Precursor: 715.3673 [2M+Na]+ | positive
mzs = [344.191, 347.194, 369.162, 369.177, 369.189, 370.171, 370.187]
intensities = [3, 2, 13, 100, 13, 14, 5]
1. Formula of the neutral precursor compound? C19H26N2O4
2. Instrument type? Bruker timsTOF Pro 2
3. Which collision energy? 20 eV
4. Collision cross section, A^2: 258.3
